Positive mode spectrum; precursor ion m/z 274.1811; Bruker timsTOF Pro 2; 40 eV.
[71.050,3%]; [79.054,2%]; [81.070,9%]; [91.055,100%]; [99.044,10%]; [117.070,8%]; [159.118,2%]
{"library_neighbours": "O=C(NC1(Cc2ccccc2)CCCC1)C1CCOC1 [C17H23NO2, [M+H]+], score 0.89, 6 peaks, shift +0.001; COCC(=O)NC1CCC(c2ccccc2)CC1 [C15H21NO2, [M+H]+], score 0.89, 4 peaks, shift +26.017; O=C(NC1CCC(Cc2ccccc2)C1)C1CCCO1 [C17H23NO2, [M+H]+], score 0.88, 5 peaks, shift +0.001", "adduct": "[M+H]+", "candidate_formulas": "C10H23N7S (+0.9 ppm), C17H23NO2 (+3.5 ppm), C10H20FN7O (+9.1 ppm); 9 CHNOPSFCl formulas within 10 ppm", "formula": "C17H23NO2", "groups": "amide; benzene ring", "smiles": "O=C(NCC1(c2ccccc2)CCCC1)C1CCOC1", "name": "N-[(1-phenylcyclopentyl)methyl]oxolane-3-carboxamide"}
